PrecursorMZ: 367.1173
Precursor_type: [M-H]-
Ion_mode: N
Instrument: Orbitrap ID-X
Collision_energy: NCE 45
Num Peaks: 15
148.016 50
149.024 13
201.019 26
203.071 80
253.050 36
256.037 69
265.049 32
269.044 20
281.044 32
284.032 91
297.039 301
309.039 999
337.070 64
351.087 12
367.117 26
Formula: C21H20O6
Smiles: COc1c(CC=C(C)C)c(O)cc2oc(=O)c(-c3ccc(O)cc3O)cc12
Name: Glycycoumarin
